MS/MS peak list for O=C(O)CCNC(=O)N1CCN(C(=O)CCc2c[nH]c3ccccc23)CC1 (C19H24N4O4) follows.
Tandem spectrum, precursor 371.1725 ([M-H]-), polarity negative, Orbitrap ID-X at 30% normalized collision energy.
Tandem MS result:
+++ 30-100%: 41.9979 [CNO-], 114.0187, 256.1437. ++ 5-30%: 71.0131, 371.1702. + 0-5%: 299.1492.
